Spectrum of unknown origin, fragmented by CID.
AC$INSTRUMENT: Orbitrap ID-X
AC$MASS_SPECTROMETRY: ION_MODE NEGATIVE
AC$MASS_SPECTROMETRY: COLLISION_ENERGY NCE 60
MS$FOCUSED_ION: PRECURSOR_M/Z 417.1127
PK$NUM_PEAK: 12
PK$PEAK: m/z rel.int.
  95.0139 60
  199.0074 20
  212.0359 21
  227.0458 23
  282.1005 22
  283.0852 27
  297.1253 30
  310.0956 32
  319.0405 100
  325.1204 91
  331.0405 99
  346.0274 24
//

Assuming [M-H]-, what neutral mass results? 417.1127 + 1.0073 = 418.1200 Da.
5 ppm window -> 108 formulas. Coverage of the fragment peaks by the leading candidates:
C20H22N2O6S +0.3 ppm, 100%
C13H22N8O4S2 -1.4 ppm, 96%
C19H20FN4O4P -1.5 ppm, 96%
C15H25F3N2O4S2 -1.9 ppm, 96%
Most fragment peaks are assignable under C20H22N2O6S, so it is kept (+0.3 ppm, RDBE 11).
Top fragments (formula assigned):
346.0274 C15H10N2O6S-, loss of C5H11
331.0405 C15H11N2O5S-, loss of C5H10O
319.0405 C14H11N2O5S-, loss of C6H10O
199.0074 C8H7O4S-, loss of C12H14N2O2
Cleaved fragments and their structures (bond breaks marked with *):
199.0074 *S(=O)(=O)c1ccc2c(c1)OCCO2
Compound: C1CCCC(=O)N1c1ccc(NS(=O)(=O)c2ccc3c(c2)OCCO3)cc1OC; Formula: C20H22N2O6S
